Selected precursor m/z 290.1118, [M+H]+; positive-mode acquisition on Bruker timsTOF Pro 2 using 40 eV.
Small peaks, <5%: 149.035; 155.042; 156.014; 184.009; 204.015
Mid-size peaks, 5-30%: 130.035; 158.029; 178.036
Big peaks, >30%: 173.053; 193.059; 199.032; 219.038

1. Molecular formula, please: C12H14F3N3O2
2. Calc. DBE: 6
3. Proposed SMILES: COc1cc(C(F)(F)F)ncc1NC(=O)NCC1CC1
